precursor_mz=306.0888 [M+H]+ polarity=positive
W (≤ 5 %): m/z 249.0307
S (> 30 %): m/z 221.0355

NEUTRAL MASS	305.0810
FORMULA	C12H14F3N3OS
FRAGMENTS	221.0355 C8H8F3N2S+
SMILES	O=C(NC1CC1)C1CCCN1c1ncc(C(F)(F)F)s1
INSTRUMENT	Orbitrap ID-X
COLLISION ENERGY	NCE 30
